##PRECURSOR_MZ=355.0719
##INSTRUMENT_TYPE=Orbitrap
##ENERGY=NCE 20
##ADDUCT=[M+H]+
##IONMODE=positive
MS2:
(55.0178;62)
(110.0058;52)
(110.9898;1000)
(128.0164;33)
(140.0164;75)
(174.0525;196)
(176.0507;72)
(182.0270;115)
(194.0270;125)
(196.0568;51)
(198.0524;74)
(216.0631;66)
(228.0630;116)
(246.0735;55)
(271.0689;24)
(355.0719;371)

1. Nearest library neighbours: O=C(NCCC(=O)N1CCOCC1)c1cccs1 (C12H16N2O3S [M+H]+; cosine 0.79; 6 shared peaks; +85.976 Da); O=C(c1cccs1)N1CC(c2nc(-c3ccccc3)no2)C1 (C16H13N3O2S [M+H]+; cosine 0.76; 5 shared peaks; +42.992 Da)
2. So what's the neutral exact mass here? 354.0650
3. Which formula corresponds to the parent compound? C16H13F3N2O2S
4. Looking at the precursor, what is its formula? C16H14F3N2O2S+
5. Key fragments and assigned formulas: 194.0270 C9H8NO2S+, 174.0525 C8H7F3N+, 110.9898 C5H3OS+
6. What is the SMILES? O=C(Nc1ccccc1C(F)(F)F)C1CN(C(=O)c2cccs2)C1
